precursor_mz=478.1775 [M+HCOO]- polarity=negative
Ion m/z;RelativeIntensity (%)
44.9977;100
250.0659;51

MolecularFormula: C20H27N5O4S. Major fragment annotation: 250.0659 C11H12N3O2S-. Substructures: amide, sulfonamide, benzene ring, piperidine, pyrrolidine, imidazole. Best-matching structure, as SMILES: c1cc(S(=O)(=O)N2CCCC2)cc2ncn(CCC(=O)N3CCC(C(N)=O)CC3)c12. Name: 1-{3-[5-(PYRROLIDINE-1-SULFONYL)-1H-1,3-BENZODIAZOL-1-YL]PROPANOYL}PIPERIDINE-4-CARBOXAMIDE. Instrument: Orbitrap ID-X. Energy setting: NCE 20.
